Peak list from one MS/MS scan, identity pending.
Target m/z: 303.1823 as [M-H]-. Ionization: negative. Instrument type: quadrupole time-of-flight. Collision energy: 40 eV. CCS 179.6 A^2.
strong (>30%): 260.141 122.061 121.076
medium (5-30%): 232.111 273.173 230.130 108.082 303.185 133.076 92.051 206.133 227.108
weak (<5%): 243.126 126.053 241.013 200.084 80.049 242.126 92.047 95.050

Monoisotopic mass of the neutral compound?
304.1899
In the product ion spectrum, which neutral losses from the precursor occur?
CH2O (formaldehyde) to 273.173
Write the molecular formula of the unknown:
C16H24N4O2
Number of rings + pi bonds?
7
What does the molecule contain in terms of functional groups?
amide; secondary amine; pyrrolidine; pyrazole
What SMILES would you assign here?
c1(C2CC2)cc(CNC(=O)C23CNCC2CCOC3)n(C)n1
